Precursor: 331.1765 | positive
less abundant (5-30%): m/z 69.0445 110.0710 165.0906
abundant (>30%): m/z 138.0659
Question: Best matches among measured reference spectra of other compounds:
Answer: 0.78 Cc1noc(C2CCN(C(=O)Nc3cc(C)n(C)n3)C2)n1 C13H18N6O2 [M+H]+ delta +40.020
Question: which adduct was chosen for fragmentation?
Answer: [M+H]+
Question: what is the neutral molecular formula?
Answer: C17H22N4O3
Question: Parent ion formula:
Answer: C17H23N4O3+
Question: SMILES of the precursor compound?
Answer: COc1cc2c(cc1OC)CN(C(=O)Nc1cc(C)nn1C)CC2
Question: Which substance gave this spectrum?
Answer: N-(1,3-dimethyl-1H-pyrazol-5-yl)-6,7-dimethoxy-1,2,3,4-tetrahydroisoquinoline-2-carboxamide
Question: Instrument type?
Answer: Orbitrap ID-X
Question: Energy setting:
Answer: 60% (normalized)
